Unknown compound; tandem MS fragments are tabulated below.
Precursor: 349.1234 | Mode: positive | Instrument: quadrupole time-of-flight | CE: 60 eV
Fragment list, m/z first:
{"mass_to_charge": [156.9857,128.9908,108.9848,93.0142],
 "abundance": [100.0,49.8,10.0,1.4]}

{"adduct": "[M+H]+", "formula": "C17H18ClFN4O", "smiles": "O=C(c1ccc(Cl)cc1F)N1CCC(c2nncn2C2CC2)CC1"}
